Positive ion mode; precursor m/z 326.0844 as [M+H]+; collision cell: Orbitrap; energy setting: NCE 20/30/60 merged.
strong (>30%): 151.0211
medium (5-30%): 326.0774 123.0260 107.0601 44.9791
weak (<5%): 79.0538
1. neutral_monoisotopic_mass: 325.0773
2. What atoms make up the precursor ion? C18H16NO3S+
3. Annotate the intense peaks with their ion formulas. 151.0211 C8H7OS+; 123.0260 C7H7S+; 44.9791 CHS+
4. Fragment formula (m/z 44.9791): CHS+
5. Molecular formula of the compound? C18H15NO3S
6. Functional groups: ester, thioether, benzene ring
7. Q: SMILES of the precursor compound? CSc1ccccc1C(=O)OCc1cc(-c2ccccc2)on1
